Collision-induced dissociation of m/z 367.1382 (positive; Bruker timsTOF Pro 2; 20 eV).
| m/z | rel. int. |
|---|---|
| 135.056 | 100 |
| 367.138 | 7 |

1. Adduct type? [M+H]+
2. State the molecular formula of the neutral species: C17H17F3N4O2
3. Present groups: amide; pyridine; pyrrolidine; trifluoromethyl
4. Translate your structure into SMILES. CNc1ccc(C(=O)N2CCC(Oc3ccc(C(F)(F)F)cn3)C2)cn1
